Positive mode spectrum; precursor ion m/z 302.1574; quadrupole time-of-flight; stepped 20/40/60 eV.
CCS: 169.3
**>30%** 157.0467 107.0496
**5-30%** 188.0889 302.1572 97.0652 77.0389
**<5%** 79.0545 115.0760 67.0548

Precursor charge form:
[M+H]+
Formula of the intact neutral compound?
C15H21F2NO3
Which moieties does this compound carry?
alcohol, tertiary amine, benzene ring
Any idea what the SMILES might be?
CN(Cc1ccc(OC(F)F)cc1)C1(CO)CCOCC1
